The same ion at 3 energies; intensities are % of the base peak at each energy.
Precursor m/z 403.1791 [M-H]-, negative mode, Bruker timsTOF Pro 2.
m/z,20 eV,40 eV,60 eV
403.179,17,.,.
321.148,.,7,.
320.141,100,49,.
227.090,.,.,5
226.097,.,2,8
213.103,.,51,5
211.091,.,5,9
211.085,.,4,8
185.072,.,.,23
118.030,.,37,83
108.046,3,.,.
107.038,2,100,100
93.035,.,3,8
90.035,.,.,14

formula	C23H24N4O3
name	1-{3-[2-(1,3-benzoxazol-2-yl)piperidine-1-carbonyl]phenyl}-3-cyclopropylurea
smiles	O=C(Nc1cccc(C(=O)N2CCCCC2c2nc3ccccc3o2)c1)NC1CC1
